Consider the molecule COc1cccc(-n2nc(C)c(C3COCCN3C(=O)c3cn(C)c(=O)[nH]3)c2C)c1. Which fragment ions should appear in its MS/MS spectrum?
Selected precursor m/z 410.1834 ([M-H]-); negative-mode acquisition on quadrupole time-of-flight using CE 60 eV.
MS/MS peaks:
STRONG (30-100%): 97.0417 [C4H5N2O-]. MEDIUM (5-30%): 158.0610, 172.0409. WEAK (0-5%): 139.0519 [C6H7N2O2-], 157.0526, 172.0787 [C11H10NO-], 187.0640.
